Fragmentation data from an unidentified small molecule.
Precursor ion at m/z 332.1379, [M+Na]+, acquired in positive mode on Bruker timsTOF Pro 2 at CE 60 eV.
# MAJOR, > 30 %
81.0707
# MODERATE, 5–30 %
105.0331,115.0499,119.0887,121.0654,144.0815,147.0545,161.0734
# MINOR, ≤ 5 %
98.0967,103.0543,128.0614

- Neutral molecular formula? C18H19N3O2
- Proposed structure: c12ccccc1c(C(=O)N1CCCC1c1ccc(CC)o1)n[nH]2
- Compound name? 3-[2-(5-ethylfuran-2-yl)pyrrolidine-1-carbonyl]-1H-indazole
